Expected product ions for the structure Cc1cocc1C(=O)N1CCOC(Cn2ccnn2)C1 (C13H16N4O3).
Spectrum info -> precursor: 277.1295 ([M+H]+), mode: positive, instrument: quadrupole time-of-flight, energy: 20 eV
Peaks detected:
109.0288 100 C6H5O2+
152.0713 4 C8H10NO2+
153.0549 6 C8H9O3+
208.0975 23 C11H14NO3+
249.1237 3
277.1300 12 C13H17N4O3+
